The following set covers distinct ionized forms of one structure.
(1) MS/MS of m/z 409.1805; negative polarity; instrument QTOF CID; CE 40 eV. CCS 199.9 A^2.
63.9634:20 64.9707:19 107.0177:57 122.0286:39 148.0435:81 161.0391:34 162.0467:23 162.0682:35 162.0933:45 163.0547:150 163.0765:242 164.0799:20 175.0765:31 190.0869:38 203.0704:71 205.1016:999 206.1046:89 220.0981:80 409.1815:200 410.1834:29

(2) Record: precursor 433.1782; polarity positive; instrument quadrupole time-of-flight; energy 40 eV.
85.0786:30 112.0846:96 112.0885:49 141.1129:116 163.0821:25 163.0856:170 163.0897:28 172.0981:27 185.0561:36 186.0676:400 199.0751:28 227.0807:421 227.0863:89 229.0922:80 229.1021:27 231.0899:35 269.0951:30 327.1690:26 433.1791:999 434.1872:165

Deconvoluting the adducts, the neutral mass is 410.1878 from 409.1805 as [M-H]-; 410.1890 from 433.1782 as [M+Na]+.
What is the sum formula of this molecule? C20H30N2O5S. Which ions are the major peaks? from the [M+Na]+ precursor, 227.0807 C13H11N2O2+, 186.0676 C12H10O2+. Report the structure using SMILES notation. CCCS(=O)(=O)NC1CCN(C(=O)COc2cccc3c2OC(C)(C)C3)CC1.
